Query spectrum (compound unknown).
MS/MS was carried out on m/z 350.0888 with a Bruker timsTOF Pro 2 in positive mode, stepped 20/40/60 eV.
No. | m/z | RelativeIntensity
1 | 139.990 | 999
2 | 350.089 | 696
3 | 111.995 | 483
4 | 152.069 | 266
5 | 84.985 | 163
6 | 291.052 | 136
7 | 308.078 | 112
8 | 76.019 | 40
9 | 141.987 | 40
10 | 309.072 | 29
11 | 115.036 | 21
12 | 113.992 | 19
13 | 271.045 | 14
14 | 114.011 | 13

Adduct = [M+H]+
Formula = C14H15ClF3N3O2
Smiles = CC(=O)NC1CCC(C(F)(F)F)N(C(=O)c2ccncc2Cl)C1
Name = N-[1-(3-chloropyridine-4-carbonyl)-6-(trifluoromethyl)piperidin-3-yl]acetamide
